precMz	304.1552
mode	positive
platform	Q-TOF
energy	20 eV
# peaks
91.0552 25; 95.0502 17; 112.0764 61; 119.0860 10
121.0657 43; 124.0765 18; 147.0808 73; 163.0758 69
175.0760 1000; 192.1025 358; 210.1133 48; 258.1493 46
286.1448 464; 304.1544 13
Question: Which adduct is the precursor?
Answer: [M+H]+
Question: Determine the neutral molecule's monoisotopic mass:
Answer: 303.1471
Question: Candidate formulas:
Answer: C10H18F5N5 (-1.0 ppm), C17H21NO4 (+2.9 ppm), C12H21F4NO3 (+7.1 ppm), C14H25NO4S (-8.3 ppm), C7H23Cl2N9 (+8.5 ppm); 23 CHNOPSFCl formulas within 10 ppm
Question: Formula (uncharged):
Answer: C17H21NO4
Question: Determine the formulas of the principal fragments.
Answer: 286.1448 C17H20NO3+; 192.1025 C11H14NO2+; 175.0760 C11H11O2+
Question: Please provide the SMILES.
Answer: c1(CC(CNC(=O)C2CC=CC2)C(=O)O)ccccc1OC
